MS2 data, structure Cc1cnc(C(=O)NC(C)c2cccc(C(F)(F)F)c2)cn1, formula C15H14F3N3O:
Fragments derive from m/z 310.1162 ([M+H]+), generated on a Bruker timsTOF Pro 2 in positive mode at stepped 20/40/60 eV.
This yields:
SHORT (up to 5%): [169.0703,272.0992]
MEDIUM (5 to 30%): [138.0666,290.1107,188.0686,93.0450,123.0555,133.0453,68.0499,153.0515]
TALL (over 30%): [310.1170,95.0608]
